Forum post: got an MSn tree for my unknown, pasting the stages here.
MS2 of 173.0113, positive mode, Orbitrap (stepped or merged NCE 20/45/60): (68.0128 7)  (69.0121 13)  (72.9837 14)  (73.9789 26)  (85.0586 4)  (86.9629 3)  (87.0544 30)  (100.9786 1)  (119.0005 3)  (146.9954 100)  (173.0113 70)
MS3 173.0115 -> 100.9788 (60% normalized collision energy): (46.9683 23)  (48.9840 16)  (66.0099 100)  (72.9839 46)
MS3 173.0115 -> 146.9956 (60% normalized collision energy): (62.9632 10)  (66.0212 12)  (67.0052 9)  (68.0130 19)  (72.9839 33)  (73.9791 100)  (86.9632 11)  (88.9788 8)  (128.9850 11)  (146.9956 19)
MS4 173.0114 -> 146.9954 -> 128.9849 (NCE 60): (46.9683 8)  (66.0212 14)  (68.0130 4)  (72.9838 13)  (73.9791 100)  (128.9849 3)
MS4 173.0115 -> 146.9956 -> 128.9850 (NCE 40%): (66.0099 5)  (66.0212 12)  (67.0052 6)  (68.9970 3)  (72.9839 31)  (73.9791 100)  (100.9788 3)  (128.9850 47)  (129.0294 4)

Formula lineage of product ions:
C6H6ClN2O2+ -(C2H2)-> C4H4ClN2O2+ -(H2O)-> C4H2ClN2O+
C6H6ClN2O2+ -(C2H2)-> C4H4ClN2O2+ -(H2O)-> C4H2ClN2O+
ADDUCT: [M+H]+
FORMULA: C6H5ClN2O2
SMILES: n1nc2c(cc1Cl)OCCO2
